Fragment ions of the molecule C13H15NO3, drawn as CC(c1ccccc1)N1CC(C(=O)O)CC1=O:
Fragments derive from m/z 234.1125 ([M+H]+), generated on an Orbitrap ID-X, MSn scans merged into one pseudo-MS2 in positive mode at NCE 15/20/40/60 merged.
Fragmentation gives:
STRONG, 30-100%	84.0444 105.0698 130.0497
MEDIUM, 5-30%	51.0229 77.0385 79.0542 95.0491 234.1125
